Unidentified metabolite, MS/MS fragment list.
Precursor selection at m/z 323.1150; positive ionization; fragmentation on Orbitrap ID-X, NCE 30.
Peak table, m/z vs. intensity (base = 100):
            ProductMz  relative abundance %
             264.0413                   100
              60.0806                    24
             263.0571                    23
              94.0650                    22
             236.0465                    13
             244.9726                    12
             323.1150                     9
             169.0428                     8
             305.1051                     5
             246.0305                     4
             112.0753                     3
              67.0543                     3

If [M+H]+ is correct, the neutral compound is 323.1150 - 1.0073 = 322.1077 Da.
Accurate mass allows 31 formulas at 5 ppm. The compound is C12H17F3N4OS (+0.6 ppm, 5 rings plus double bonds).
Annotated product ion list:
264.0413 C9H9F3N3OS+, loss of C3H9N
263.0571 C9H10F3N4S+, loss of C3H8O
236.0465 C8H9F3N3S+, loss of C4H9NO
94.0650 C6H8N+, loss of C6H10F3N3OS
60.0806 C3H10N+, loss of C9H8F3N3OS
Observed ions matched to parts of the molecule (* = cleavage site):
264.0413 *C(=O)C1CCCN(c2nc(C(F)(F)F)ns2)C1
236.0465 *C1CCCN(c2nc(C(F)(F)F)ns2)C1
60.0806 *NCCC
The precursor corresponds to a C12H17F3N4OS species with structure FC(F)(F)c1nsc(N2CCCC(C(=O)NCCC)C2)n1.
Why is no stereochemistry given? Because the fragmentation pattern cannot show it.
